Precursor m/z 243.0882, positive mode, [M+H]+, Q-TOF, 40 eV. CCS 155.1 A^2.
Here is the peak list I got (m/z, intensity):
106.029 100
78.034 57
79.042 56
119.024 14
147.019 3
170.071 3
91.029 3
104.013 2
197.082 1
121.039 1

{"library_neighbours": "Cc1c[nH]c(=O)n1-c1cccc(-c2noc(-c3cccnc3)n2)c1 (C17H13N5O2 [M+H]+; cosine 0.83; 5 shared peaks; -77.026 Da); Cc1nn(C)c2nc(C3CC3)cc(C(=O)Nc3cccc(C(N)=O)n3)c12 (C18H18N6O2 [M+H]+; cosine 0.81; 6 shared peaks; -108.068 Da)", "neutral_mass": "242.0804", "candidate_formulas": "C9H19FO2S2 (-0.5 ppm), C12H10N4O2 (+2.3 ppm), C7H11ClN8 (+5.8 ppm), C9H16F2O3S (+8.7 ppm); 17 CHNOPSFCl formulas within 10 ppm", "formula": "C12H10N4O2", "precursor_ion": "C12H11N4O2+", "smiles": "NC(=O)c1cccc(NC(=O)c2ccncc2)n1"}
